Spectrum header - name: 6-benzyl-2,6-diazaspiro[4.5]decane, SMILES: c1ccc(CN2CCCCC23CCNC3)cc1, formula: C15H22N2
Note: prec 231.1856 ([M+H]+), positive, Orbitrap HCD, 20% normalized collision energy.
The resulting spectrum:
[91.054:0.04 C7H7+, 124.112:0.18 C8H14N+, 202.159:0.03 C14H20N+, 203.154:0.06 C13H19N2+, 214.159:0.05 C15H20N+, 231.185:1.00 C15H23N2+]
